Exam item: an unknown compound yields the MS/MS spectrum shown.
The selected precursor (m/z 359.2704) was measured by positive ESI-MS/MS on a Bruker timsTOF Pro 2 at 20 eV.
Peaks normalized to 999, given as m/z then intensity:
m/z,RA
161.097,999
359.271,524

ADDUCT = [M+H]+
FORMULA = C22H34N2O2
GROUPS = amide, tertiary amine, benzene ring, piperidine
SMILES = CC(C)C(C)NC(=O)C1CCN(Cc2ccc3c(c2)CC(C)(C)O3)CC1
NAME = 1-[(2,2-dimethyl-2,3-dihydro-1-benzofuran-5-yl)methyl]-N-(3-methylbutan-2-yl)piperidine-4-carboxamide
